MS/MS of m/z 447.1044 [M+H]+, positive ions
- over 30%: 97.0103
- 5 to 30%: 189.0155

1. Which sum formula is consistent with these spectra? C21H22N2O5S2
2. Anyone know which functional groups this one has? amide; sulfone; benzene ring; thiophene
3. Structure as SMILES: CCOc1ccc(-c2cc(C(=O)N(Cc3cccs3)C3CCS(=O)(=O)C3)no2)cc1
4. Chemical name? N-(1,1-dioxidotetrahydro-3-thienyl)-5-(4-ethoxyphenyl)-N-(2-thienylmethyl)-3-isoxazolecarboxamide
5. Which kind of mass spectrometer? Orbitrap ID-X
6. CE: merged NCE 20/45/60
